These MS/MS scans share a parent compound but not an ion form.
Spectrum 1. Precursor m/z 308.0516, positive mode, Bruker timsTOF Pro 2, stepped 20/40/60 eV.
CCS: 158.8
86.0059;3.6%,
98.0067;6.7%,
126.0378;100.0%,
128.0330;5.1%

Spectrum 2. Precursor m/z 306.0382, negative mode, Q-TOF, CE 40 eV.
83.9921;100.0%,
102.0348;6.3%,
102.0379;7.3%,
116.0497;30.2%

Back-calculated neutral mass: 307.0443 from 308.0516 as [M+H]+, 307.0455 from 306.0382 as [M-H]-.
formula: C13H13N3O2S2
fragments: from the [M+H]+ precursor, 126.0378 C6H8NS+; 86.0059 C3H4NS+
smiles: CC(C)(NS(=O)(=O)c1ccccc1C#N)c1nccs1
